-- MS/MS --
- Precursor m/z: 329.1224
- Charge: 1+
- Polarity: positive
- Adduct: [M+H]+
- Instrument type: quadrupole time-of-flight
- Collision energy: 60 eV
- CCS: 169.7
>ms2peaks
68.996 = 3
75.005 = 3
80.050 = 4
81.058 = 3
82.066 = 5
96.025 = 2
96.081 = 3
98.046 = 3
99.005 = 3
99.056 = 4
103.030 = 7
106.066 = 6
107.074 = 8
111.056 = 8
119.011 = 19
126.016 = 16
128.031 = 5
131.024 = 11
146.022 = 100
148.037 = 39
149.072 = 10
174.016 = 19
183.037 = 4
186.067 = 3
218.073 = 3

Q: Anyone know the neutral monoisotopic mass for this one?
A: 328.1147
Q: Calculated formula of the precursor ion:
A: C14H16F3N4O2+
Q: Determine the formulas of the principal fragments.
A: 174.016 C7H3F3NO+, 148.037 C6H5F3N+, 146.022 C6H3F3N+, 131.024 C7H3N2O+, 128.031 C6H4F2N+
Q: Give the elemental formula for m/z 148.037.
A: C6H5F3N+
Q: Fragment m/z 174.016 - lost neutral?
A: C7H13N3O
Q: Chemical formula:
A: C14H15F3N4O2
Q: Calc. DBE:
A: 8
Q: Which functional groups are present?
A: amide; urea; pyridine; piperidine; trifluoromethyl
Q: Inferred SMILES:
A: n1ccc(C(=O)N2CCC3C(C2)NC(=O)N3C)c(C(F)(F)F)c1
